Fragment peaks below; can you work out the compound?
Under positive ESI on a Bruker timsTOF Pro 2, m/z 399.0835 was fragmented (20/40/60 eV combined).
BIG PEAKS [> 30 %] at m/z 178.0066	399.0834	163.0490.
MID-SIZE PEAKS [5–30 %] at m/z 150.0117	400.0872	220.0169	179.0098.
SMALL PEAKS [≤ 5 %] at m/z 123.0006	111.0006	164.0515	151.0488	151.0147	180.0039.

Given [M+H]+, one obtains M = 399.0835 - 1.0073 = 398.0762 Da.
Elemental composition C17H14ClF3N4O2 (+1.2 ppm, RDBE 11), picked from 228 formulas within 10 ppm.
Peak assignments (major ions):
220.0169 C11H7ClNO2+, loss of C6H8F3N3
163.0490 C6H6F3N2+, loss of C11H9ClN2O2
Give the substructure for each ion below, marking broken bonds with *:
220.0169 *C(=O)c1c(-c2ccccc2Cl)noc1C
163.0490 *Cc1nccn1CC(F)(F)F
It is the C17H14ClF3N4O2 compound drawn as FC(F)(F)Cn1ccnc1CNC(=O)c1c(-c2ccccc2Cl)noc1C.
